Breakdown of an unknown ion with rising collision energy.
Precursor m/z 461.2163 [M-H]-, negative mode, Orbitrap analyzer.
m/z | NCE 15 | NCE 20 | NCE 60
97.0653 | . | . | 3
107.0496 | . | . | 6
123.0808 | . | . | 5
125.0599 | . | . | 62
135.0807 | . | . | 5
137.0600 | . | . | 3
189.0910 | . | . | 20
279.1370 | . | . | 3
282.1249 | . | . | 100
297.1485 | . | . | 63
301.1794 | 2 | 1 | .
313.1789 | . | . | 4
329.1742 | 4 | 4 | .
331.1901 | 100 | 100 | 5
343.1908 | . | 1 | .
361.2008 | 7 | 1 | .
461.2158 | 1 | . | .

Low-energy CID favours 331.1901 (C20H27O4-), whereas high-energy CID favours 282.1249 (C18H18O3-).
Which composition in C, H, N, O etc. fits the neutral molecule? C25H34O8. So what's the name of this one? hydrocortisone hemisuccinate. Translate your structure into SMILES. CC12CCC(=O)C=C1CCC1C2C(O)CC2(C)C1CCC2(O)C(=O)COC(=O)CCC(=O)O.
